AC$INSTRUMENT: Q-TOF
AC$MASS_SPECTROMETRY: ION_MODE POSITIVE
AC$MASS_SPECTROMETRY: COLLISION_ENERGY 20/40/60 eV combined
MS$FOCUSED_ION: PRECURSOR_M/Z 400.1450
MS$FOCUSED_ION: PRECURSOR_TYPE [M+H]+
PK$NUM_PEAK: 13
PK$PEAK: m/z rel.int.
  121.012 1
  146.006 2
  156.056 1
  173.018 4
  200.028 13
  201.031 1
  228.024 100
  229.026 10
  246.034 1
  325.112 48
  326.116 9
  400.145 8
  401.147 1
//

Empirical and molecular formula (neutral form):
C19H21N5O3S
Output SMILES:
CNC(=O)OCC1CCCCN1C(=O)c1cnn2c(-c3cccs3)ccnc12
